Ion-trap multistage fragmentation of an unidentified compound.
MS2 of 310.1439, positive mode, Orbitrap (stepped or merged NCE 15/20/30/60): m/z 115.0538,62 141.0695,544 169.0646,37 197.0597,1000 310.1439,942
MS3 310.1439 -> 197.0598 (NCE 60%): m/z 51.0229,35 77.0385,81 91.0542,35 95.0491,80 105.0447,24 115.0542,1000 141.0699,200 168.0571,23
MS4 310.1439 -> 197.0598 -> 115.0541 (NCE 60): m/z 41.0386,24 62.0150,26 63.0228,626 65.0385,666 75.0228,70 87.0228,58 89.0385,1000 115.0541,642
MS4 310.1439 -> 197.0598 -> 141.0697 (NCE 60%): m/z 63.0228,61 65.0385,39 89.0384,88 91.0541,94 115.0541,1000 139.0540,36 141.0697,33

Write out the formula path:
C19H20NO3+ -(C6H11NO)-> C13H9O2+ -(C2O2)-> C11H9+
Adduct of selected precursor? [M+H]+
Which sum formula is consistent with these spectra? C19H19NO3
Give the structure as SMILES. O=C(c1ccc(Oc2ccccc2)cc1)N1C2CCC1COC2
